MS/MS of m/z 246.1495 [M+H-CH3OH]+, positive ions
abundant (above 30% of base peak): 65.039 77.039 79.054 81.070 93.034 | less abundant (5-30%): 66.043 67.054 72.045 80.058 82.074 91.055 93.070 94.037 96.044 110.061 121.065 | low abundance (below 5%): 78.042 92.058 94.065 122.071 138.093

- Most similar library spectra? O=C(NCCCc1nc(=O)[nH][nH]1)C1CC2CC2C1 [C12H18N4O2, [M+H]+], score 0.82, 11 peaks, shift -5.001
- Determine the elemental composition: C16H23NO3
- Which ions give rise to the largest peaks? 93.034 C6H5O+; 81.070 C6H9+; 79.054 C6H7+
- What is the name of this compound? methyl 3-(cyclohex-3-ene-1-amido)bicyclo[2.2.1]heptane-2-carboxylate
- Give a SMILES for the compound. C1(NC(=O)C2CC=CCC2)C2CCC(C2)C1C(=O)OC
- Which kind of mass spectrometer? Bruker timsTOF Pro 2
- CE: 60 eV
- Collision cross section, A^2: 155.5
